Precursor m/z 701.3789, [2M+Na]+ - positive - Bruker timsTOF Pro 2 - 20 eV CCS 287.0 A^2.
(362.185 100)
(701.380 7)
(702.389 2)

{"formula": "C20H25N3O2"}
